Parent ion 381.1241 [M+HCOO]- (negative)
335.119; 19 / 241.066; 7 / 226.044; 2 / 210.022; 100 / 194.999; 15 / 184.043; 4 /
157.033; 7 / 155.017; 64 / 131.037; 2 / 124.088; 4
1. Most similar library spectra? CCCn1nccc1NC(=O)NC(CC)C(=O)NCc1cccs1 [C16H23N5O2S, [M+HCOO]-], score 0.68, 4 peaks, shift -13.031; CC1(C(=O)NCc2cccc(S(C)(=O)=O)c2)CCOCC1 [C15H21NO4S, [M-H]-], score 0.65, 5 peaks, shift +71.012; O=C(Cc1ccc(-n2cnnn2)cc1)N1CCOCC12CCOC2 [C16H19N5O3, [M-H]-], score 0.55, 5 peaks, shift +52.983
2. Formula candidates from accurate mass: C15H20N4O3S (+0.8 ppm), C16H13FN8 (+3.5 ppm), C22H21ClO (-6.5 ppm); 64 CHNOPSFCl formulas within 10 ppm
3. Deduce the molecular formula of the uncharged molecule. C15H20N4O3S
4. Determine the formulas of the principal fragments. 335.119 C15H19N4O3S-, 241.066 C10H13N2O3S-, 210.022 C9H8NO3S-, 184.043 C8H10NO2S-, 157.033 C7H9O2S-, 155.017 C7H7O2S-, 124.088 C6H10N3-
5. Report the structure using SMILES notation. CN(Cc1cnn(C)c1)C(=O)NCc1ccc(S(C)(=O)=O)cc1
6. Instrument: Bruker timsTOF Pro 2
7. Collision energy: 40 eV
8. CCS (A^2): 185.7
